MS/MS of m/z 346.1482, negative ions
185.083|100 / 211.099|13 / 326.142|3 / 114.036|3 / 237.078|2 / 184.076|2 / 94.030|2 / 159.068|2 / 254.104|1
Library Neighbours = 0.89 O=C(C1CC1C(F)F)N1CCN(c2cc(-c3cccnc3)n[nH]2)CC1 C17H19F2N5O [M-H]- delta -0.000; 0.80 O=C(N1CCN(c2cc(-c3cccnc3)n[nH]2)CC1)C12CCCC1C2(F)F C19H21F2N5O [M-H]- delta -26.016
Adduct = [M-H]-
Formula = C17H19F2N5O
Smiles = C=CCC(F)(F)C(=O)N1CCN(c2cc(-c3cccnc3)[nH]n2)CC1
Instrument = Bruker timsTOF Pro 2
Collision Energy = 40 eV
Ccs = 186.2
